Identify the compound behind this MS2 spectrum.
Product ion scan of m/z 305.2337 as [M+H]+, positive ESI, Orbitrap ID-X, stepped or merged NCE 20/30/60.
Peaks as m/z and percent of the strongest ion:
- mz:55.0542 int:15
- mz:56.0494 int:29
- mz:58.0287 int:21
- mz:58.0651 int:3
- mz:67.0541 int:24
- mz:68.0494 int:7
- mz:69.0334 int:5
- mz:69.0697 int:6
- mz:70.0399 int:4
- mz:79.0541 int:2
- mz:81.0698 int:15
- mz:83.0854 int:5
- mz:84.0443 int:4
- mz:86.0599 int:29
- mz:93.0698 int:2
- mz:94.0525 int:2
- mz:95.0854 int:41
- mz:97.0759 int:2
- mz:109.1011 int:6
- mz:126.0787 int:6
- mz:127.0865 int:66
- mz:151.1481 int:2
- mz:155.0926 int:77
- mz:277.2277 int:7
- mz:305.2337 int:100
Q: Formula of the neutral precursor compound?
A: C17H28N4O
Q: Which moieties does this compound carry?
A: secondary amine
Q: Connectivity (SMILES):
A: c1cn(C2COCC2NC2CCC3(CCCCC3)CC2)nn1
Q: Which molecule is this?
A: (3R,4S)-N-{spiro[5.5]undecan-3-yl}-4-(1H-1,2,3-triazol-1-yl)oxolan-3-amine
